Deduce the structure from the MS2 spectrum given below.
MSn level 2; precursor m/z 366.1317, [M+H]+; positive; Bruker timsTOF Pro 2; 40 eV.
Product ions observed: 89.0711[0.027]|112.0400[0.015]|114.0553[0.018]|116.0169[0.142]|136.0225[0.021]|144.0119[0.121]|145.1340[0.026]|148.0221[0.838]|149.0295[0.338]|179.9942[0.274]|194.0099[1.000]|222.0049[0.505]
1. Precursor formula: C17H24N3O2S2+
2. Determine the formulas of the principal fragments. 222.0049 C10H8NOS2+; 194.0099 C9H8NS2+; 148.0221 C8H6NS+
3. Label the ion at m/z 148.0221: C8H6NS+
4. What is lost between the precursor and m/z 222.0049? C7H16N2O
5. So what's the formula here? C17H23N3O2S2
6. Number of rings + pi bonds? 8
7. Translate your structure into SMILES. CN(CC(=O)NC(C)(C)C)C(=O)CSCc1nc2ccccc2s1
